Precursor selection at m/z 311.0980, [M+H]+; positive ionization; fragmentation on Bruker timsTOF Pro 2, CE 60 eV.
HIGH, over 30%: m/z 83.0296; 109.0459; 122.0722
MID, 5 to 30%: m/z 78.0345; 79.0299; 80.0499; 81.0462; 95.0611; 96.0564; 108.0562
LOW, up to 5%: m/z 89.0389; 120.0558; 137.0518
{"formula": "C13H15FN4O2S", "smiles": "c1c(S(=O)(=O)NCCNc2ncccn2)ccc(F)c1C"}
